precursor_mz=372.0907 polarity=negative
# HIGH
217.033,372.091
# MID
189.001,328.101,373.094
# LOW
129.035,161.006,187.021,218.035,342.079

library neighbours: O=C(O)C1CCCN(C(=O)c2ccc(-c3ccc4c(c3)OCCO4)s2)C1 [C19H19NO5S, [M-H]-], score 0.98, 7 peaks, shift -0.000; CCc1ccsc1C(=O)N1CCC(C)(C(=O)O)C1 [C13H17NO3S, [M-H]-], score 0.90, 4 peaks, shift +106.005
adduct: [M-H]-
candidate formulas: C19H19NO5S (-1.1 ppm), C15H12F5N5O (+4.8 ppm), C19H16FNO6 (+4.9 ppm), C25H12FN3 (-9.5 ppm); 118 CHNOPSFCl formulas within 10 ppm
formula: C19H19NO5S
fragments: 328.101 C18H18NO3S-; 217.033 C12H9O2S-; 189.001 C10H5O2S-
neutral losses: CO2 (carbon dioxide) to 328.101
smiles: CC1(C(=O)O)CCN(C(=O)c2ccc(-c3ccc4c(c3)OCCO4)s2)C1
instrument: Bruker timsTOF Pro 2
collision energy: 20/40/60 eV combined
ccs: 214.2
